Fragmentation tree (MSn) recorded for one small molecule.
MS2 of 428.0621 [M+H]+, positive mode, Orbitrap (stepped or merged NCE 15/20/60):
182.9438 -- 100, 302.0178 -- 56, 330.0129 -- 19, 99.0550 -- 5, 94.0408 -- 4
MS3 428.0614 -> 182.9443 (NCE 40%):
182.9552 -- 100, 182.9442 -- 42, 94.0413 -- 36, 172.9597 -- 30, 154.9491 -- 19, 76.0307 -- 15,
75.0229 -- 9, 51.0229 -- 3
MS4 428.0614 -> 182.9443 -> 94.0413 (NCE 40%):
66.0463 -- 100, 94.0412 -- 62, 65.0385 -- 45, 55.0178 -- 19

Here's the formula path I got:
C20H19BrN3O3+ -(C13H15N3O2)-> C7H4BrO+
FORMULA	C20H18BrN3O3
SMILES	Cc1cc(NC(=O)C(Cc2ccccc2)NC(=O)c2ccccc2Br)no1
